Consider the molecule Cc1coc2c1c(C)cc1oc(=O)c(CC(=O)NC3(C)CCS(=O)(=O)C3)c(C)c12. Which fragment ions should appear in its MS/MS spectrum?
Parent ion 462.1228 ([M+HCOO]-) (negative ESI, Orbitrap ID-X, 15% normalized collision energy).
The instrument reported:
# >30%
416.116 / 241.086 / 44.998
# <5%
315.998 / 284.092
